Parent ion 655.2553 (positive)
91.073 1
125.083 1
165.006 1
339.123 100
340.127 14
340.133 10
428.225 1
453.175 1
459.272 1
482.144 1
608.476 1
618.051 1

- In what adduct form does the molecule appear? [2M+Na]+
- Neutral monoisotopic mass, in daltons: 316.1336
- Formula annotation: C16H17FN4O2
- Tentative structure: Cn1cc(-c2ccc(F)c(C(=O)NC3(C)CCNC3=O)c2)cn1
- Instrument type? Bruker timsTOF Pro 2
- Collision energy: 20 eV
- Collision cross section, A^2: 289.6
